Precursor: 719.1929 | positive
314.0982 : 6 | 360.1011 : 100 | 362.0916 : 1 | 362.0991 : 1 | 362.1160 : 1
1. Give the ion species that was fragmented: [2M+H]+
2. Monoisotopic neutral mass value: 359.0915
3. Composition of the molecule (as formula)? C15H16F3N3O2S
4. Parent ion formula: C30H33F6N6O4S2+
5. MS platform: Bruker timsTOF Pro 2
6. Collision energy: 20 eV
